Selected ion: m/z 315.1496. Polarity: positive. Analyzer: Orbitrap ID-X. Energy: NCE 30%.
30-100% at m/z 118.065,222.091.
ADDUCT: [M+H]+
PRECURSOR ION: C21H19N2O+
FORMULA: C21H18N2O
RDBE: 14
SMILES: CC1=Nc2ccccc2C(O)(c2ccccc2)N1c1ccccc1
